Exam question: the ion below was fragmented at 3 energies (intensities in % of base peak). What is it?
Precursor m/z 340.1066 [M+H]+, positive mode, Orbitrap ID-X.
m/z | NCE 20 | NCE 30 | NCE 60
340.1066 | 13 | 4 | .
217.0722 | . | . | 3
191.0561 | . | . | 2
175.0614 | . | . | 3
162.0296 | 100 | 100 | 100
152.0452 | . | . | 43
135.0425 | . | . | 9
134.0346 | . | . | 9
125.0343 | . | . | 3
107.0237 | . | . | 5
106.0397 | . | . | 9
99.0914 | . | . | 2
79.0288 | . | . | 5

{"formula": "C13H17N5O4S", "smiles": "CC1CN(C(=O)c2cnc3[nH]c(=O)[nH]c3c2)CCN1S(C)(=O)=O"}
